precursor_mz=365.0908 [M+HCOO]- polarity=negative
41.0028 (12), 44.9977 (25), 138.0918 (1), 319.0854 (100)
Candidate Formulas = C16H17ClN2O3 (-0.5 ppm), C8H19Cl2FN6O2 (-1.4 ppm), C9H23Cl2N4O2P (-3.0 ppm); 33 CHNOPSFCl formulas within 5 ppm
Formula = C16H17ClN2O3
Neutral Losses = CH2O2 (formic acid from the adduct) to 319.0854
Groups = amide; benzene ring; aryl chloride
Smiles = CC1(NC(=O)c2cc(-c3cccc(Cl)c3)no2)CCOCC1
Instrument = Orbitrap ID-X
Collision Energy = NCE 20
